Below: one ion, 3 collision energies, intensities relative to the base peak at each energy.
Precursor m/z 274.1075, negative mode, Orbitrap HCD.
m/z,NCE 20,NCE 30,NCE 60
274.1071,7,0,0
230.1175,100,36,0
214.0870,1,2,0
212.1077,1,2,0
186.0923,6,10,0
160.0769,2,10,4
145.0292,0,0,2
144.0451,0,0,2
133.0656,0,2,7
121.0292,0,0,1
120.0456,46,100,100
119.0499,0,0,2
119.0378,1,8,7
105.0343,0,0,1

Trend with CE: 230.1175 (C14H16NO2-) dominant early, 120.0456 (C7H6NO-) dominant late.
- What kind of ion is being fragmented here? [M-H]-
- Fragmentation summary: 230.1175 C14H16NO2-, 120.0456 C7H6NO-
- Which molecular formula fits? C15H17NO4
- Ontology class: Benzoyl derivatives
- Name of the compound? Obscurolide A2
- Best-matching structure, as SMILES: CC(O)C=CC1OC(=O)CC1Nc1ccc(C=O)cc1
